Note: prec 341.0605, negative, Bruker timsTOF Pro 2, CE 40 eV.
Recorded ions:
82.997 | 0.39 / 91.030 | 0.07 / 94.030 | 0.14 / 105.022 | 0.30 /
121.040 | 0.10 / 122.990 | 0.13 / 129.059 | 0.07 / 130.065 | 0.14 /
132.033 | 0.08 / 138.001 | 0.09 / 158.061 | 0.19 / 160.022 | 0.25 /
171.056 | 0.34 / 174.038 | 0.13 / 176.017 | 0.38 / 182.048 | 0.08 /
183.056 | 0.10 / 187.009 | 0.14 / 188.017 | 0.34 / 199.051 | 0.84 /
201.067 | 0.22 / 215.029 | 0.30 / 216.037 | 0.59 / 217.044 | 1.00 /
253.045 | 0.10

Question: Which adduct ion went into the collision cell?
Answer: [M-H]-
Question: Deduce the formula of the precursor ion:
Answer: C17H13N2O4S-
Question: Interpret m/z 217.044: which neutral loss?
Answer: C6H4O3
Question: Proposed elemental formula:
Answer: C17H14N2O4S
Question: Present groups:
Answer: carboxylic acid, amide, pyridine, furan, thiophene
Question: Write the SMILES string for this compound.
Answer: C(=O)(O)c1cccc(C(=O)N(Cc2ccco2)Cc2cccs2)n1
Question: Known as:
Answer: 6-{[(furan-2-yl)methyl][(thiophen-2-yl)methyl]carbamoyl}pyridine-2-carboxylic acid
